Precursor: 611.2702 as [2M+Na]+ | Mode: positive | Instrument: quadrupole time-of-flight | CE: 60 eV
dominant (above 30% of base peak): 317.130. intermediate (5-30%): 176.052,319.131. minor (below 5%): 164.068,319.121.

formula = C15H22N2O2S
smiles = CC(NC(=O)N1CCCC1c1cccs1)C1CCCO1
name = N-[1-(oxolan-2-yl)ethyl]-2-(thiophen-2-yl)pyrrolidine-1-carboxamide
